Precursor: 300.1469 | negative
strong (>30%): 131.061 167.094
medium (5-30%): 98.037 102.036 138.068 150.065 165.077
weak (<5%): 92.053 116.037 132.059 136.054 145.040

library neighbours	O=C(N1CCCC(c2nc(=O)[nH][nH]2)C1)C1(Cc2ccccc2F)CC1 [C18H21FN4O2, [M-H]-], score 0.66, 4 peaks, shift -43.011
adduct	[M-H]-
candidate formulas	C15H19N5O2 (+1.0 ppm), C12H25F2NO3S (+6.2 ppm), C9H21F2N5O4 (-6.6 ppm); 23 CHNOPSFCl formulas within 10 ppm
formula	C15H19N5O2
fragments	167.094 C7H11N4O-, 138.068 C6H8N3O-, 131.061 C8H7N2-
groups	amide, aniline nitrogen, benzene ring, piperidine
smiles	CNc1ccccc1C(=O)N1CCCC(c2nc(=O)[nH][nH]2)C1
instrument	Bruker timsTOF Pro 2
collision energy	60 eV
ccs	169.7
